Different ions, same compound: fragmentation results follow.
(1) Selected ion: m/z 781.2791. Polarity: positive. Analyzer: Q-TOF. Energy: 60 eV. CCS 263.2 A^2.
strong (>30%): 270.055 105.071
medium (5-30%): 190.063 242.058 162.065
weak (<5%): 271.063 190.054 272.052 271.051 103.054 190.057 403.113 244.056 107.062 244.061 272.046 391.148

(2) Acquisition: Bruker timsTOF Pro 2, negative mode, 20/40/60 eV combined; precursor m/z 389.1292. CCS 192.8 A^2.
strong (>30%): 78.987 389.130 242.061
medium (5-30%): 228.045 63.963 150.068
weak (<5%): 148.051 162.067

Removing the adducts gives 390.1359 from 781.2791 as [2M+H]+, 390.1365 from 389.1292 as [M-H]-.
1. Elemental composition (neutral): C18H22N4O4S
2. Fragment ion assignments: from the [2M+H]+ precursor, 242.058 C9H12N3O3S+, 162.065 C8H8N3O+, 105.071 C8H9+
3. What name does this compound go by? 2-{7-methanesulfonyl-4-oxo-3H,4H,5H,6H,7H,8H-pyrido[3,4-d]pyrimidin-3-yl}-N-[(4-methylphenyl)methyl]acetamide
4. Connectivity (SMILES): Cc1ccc(CNC(=O)Cn2cnc3c(c2=O)CCN(S(C)(=O)=O)C3)cc1
